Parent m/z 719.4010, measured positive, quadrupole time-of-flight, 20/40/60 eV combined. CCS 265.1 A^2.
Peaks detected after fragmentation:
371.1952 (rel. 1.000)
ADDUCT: [2M+Na]+
NEUTRAL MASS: 348.2049
FORMULA: C19H28N2O4
FRAGMENTS: 371.1952 C19H28N2NaO4+
